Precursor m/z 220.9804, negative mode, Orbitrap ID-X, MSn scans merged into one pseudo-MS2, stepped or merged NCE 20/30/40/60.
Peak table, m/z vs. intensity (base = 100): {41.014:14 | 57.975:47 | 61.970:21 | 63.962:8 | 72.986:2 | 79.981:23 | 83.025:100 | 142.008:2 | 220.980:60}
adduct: [M-H]-
formula: C4H6N4O3S2
precursor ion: C4H5N4O3S2-
fragments: 79.981 H2NO2S-; 63.962 O2S-; 61.970 NOS-
smiles: CC(=O)Nc1nnc(S(N)(=O)=O)s1
name: acetazolamide
